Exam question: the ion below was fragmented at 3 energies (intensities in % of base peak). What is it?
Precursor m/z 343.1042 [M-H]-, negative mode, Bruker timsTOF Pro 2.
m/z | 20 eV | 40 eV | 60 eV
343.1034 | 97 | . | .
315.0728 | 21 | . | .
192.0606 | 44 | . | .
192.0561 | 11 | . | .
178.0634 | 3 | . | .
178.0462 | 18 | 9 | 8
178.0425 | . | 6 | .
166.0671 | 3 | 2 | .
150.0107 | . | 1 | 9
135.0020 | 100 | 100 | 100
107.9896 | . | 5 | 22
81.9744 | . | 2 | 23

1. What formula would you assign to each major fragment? 315.0728 C15H12FN4OS-, 192.0606 C9H10N3S-, 135.0020 C6H3N2S-
2. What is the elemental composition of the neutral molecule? C17H17FN4OS
3. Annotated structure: CCN(CC(=O)NCc1ccc(F)cc1)c1ncnc2ccsc12
